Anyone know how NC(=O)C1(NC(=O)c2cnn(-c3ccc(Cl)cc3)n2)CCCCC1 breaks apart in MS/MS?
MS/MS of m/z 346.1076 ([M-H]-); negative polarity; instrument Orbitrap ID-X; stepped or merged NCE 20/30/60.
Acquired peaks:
big peaks (above 30% of base peak): 126.0112,167.0823,178.0175,346.1076
mid-size peaks (5-30%): 41.9980,115.0296,151.0062,328.0968
